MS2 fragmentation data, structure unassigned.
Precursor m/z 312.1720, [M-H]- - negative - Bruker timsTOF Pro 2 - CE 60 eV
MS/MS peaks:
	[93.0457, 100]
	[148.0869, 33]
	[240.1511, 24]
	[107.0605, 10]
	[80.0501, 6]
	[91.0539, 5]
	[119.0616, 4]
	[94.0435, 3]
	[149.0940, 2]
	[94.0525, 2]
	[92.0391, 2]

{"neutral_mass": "313.1790", "precursor_ion": "C18H22N3O2-", "fragments": "240.1511 C15H18N3-, 148.0869 C8H10N3-, 107.0605 C6H7N2-, 93.0457 C5H5N2-, 80.0501 C5H6N-", "formula": "C18H23N3O2", "rdbe": "9", "groups": "carboxylic acid; tertiary amine; benzene ring; piperidine; pyrazole", "smiles": "CCn1cc(C2CCN(Cc3ccccc3C(=O)O)CC2)cn1"}
